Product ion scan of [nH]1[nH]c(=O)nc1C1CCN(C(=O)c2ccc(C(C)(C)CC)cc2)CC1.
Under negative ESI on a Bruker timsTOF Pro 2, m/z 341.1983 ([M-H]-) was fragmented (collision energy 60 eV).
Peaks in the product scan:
- 67.031 (2)
- 80.051 (4) (C5H6N-)
- 95.062 (3)
- 107.036 (3)
- 123.044 (7)
- 138.067 (43) (C6H8N3O-)
- 150.068 (53) (C7H8N3O-)
- 160.078 (8) (C10H10NO-)
- 311.153 (100) (C17H19N4O2-)
Ion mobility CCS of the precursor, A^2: 202.3
